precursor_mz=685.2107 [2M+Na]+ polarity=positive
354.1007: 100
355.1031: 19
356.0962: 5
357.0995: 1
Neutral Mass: 331.1103
Formula: C15H17N5O2S
Instrument: Bruker timsTOF Pro 2
Collision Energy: 20 eV
Ccs: 232.5
